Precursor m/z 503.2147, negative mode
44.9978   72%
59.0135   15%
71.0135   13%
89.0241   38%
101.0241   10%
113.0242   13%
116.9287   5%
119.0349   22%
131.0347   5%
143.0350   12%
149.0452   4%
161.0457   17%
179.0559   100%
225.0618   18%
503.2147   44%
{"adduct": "[M+HCOO]-", "candidate_formulas": "C23H38O5S2 (+0.9 ppm), C22H34O10 (+2.8 ppm), C23H33ClF2N2O3 (+3.8 ppm), C17H35ClN4O8 (+4.7 ppm), C28H36Cl2O (+4.7 ppm); 77 CHNOPSFCl formulas within 5 ppm", "formula": "C22H34O10", "fragments": "179.0559 C6H11O6-; 161.0457 C6H9O5-; 119.0349 C4H7O4-; 89.0241 C3H5O3-; 44.9978 CHO2-", "groups": "ester, ketone, alcohol, methoxy, glycoside", "smiles": "C=C(C(=O)OC)C1CCC2(C)C(OC3OC(CO)C(O)C(O)C3O)CC(=O)C(C)C2C1O", "instrument": "Orbitrap ID-X", "collision_energy": "15% (normalized)"}
